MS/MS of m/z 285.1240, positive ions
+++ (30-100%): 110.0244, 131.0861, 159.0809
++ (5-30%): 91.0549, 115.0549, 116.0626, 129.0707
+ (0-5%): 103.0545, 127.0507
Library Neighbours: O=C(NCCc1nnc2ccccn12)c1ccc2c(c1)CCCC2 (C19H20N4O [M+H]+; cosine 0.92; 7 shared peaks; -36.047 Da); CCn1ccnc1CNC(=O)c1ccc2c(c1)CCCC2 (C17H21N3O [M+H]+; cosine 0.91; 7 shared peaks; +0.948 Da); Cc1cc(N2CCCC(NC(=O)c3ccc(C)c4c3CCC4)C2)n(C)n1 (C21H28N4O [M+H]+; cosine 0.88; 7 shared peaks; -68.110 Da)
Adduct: [M+H-H2O]+
Formula: C16H18N2O4
Smiles: c1cc(C)cc(CC(CNC(=O)c2ncoc2C)C(=O)O)c1
Instrument: Bruker timsTOF Pro 2
Collision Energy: 40 eV
Ccs: 164.1
